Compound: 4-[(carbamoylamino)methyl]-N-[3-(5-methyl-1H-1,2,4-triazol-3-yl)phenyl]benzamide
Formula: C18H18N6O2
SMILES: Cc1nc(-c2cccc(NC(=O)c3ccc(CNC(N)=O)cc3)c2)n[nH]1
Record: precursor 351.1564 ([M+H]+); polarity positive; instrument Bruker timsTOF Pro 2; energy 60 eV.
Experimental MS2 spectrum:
over 30%: 89.039 [C7H5+] / 90.047 [C7H6+] / 160.041 [C9H6NO2+] / 132.045 [C8H6NO+] / 118.042
5 to 30%: 262.121 / 208.112 / 261.114 [C16H13N4+] / 104.050 [C7H6N+] / 180.080 [C13H10N+] / 263.128 [C16H15N4+] / 205.077 [C14H9N2+]
CCS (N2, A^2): 180.7
